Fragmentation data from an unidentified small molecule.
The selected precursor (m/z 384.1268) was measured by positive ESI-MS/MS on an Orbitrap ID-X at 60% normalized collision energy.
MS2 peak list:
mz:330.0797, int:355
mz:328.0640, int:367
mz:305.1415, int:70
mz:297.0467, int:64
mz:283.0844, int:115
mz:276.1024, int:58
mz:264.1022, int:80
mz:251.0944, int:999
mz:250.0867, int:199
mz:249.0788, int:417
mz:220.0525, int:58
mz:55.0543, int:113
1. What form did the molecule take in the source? [M+H]+
2. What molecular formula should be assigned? C21H21NO4S
3. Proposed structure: Cn1cc(-c2cc(S(C)(=O)=O)ccc2OCC2CC2)c2ccccc2c1=O
4. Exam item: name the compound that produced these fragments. Trotabresib
